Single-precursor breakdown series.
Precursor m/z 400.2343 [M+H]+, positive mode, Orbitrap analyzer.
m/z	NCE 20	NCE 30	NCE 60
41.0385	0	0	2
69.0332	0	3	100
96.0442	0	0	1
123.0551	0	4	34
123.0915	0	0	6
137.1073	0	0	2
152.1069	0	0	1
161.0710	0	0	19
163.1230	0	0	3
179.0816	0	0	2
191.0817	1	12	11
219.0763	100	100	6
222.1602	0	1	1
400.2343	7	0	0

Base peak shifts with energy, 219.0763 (C11H11N2O3+) first, then 69.0332 (C4H5O+) at the top of the ramp.
{"fragments": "219.0763 C11H11N2O3+, 191.0817 C10H11N2O2+, 161.0710 C9H9N2O+, 123.0551 C6H7N2O+, 69.0332 C4H5O+", "formula": "C21H29N5O3", "smiles": "Cc1nn(C)c(C)c1CCCN(C)C(=O)COc1ccc(NC(=O)C2CC2)cn1", "name": "N-[6-({METHYL[3-(1,3,5-TRIMETHYL-1H-PYRAZOL-4-YL)PROPYL]CARBAMOYL}METHOXY)PYRIDIN-3-YL]CYCLOPROPANECARBOXAMIDE"}
